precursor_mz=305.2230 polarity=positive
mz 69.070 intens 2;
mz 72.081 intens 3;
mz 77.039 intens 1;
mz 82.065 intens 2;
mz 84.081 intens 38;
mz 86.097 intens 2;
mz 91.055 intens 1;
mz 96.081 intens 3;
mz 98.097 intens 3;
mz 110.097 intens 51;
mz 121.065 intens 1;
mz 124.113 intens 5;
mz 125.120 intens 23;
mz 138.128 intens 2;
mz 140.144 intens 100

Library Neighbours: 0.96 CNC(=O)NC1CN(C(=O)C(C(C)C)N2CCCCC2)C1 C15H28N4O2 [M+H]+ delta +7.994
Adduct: [M+H]+
Candidate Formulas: C18H28N2O2 (+2.1 ppm), C16H33O3P (-3.3 ppm), C11H25FN8O (+7.2 ppm); 9 CHNOPSFCl formulas within 10 ppm
Formula: C18H28N2O2
Precursor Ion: C18H29N2O2+
Fragments: 140.144 C9H18N+, 110.097 C7H12N+, 84.081 C5H10N+
Groups: amide; alcohol; tertiary amine; benzene ring; piperidine
Smiles: CC(C)C(C(=O)NCc1cccc(CO)c1)N1CCCCC1
Instrument: Bruker timsTOF Pro 2
Collision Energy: 60 eV
Ccs: 176.5
